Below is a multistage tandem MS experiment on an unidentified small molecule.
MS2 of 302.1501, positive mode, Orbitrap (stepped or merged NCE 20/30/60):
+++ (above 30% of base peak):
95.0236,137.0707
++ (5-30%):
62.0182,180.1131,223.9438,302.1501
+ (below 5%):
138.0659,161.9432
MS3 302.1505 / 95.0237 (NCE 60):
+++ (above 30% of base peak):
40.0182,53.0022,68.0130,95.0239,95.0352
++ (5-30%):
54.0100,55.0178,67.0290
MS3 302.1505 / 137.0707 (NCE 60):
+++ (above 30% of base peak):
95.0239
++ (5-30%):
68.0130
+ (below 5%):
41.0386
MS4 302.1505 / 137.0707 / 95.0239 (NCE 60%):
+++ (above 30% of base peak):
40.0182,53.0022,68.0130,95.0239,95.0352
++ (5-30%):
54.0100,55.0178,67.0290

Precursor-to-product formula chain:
C16H20N3O3+, minus C12H17NO2 gives C4H3N2O+
C16H20N3O3+, minus C9H11NO2 gives C7H9N2O+, minus C3H6 gives C4H3N2O+
1. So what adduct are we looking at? [M+H]+
2. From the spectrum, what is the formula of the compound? C16H19N3O3
3. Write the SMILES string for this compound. CC(C)n1cc(C(=O)N2CCOc3cc(O)ccc3C2)cn1
